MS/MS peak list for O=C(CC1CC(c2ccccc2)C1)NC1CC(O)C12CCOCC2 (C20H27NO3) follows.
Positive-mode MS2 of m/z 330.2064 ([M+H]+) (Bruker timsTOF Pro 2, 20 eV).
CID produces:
mz <- c(91.0549, 93.0705, 95.0862, 96.0815, 97.0650, 105.0703, 122.0970, 123.0808, 140.1075, 145.1018, 158.1184, 173.0967, 190.1233, 312.1959, 330.2069)
intensity <- c(7, 3, 3, 2, 3, 2, 5, 9, 100, 5, 32, 20, 5, 25, 87)
ann <- c("C7H7+", "C7H9+", "C7H11+", "C6H10N+", "C6H9O+", "C8H9+", "C8H12N+", "C8H11O+", "C8H14NO+", "C11H13+", "C8H16NO2+", "C12H13O+", "C12H16NO+", "C20H26NO2+", "C20H28NO3+")
CCS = 180.9
